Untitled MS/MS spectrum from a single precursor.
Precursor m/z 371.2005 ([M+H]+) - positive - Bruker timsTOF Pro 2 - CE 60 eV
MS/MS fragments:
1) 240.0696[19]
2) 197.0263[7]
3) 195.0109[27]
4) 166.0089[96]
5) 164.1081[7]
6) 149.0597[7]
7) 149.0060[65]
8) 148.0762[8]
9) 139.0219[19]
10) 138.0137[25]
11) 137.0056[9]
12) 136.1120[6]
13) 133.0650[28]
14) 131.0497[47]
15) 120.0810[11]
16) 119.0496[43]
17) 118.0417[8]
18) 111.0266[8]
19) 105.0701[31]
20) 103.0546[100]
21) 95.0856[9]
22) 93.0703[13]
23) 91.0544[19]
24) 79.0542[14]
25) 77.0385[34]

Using [M+H]+, the arithmetic 371.2005 - 1.0073 gives 370.1932 Da for M.
10 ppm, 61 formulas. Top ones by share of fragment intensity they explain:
C16H24F2N6O2 +0.9 ppm, 93%
C18H30N2O4S +1.6 ppm, 100%
C16H27FN6OS -5.1 ppm, 96%
C20H28F2O4 -6.3 ppm, 88%
Looks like C18H30N2O4S is the answer: fragments fit, +1.6 ppm, RDBE 5.
My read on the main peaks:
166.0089 C8H6O2S+, loss of C10H25N2O2
149.0060 C8H5OS+, loss of C10H26N2O3
133.0650 C9H9O+, loss of C9H22N2O3S
131.0497 C9H7O+, loss of C9H24N2O3S
105.0701 C8H9+, loss of C10H22N2O4S
103.0546 C8H7+, loss of C10H24N2O4S
77.0385 C6H5+, loss of C12H26N2O4S; phenyl
Candidate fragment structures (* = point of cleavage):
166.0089 *c1cc(C)c(C)c(S(*)(=O)=O)c1
133.0650 *C(=O)c1cc(*)c(C)c(C)c1
131.0497 *C(=O)c1cc(*)c(C)c(C)c1
105.0701 *c1cc(*)c(C)c(C)c1
Hit: 3-(dimethylsulfamoyl)-N-(2-ethyl-3-hydroxy-2-methylbutyl)-4,5-dimethylbenzamide, C18H30N2O4S, OC(C)C(C)(CC)CNC(=O)c1cc(C)c(C)c(S(=O)(=O)N(C)C)c1
